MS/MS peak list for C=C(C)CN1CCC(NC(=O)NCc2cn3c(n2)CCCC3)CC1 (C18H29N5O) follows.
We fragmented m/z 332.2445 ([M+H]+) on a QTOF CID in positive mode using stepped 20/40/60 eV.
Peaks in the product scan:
# m/e,Relative %
125.072,4
135.092,100
138.128,4
152.119,26
155.155,3
178.098,20
181.134,20
332.244,12
CCS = 185.0
